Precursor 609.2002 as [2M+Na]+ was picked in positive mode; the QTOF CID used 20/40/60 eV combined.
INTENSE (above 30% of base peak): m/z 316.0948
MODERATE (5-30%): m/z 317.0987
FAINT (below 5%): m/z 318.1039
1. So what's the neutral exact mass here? 293.1052
2. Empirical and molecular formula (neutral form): C18H15NO3
3. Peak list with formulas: 316.0948 C18H15NNaO3+
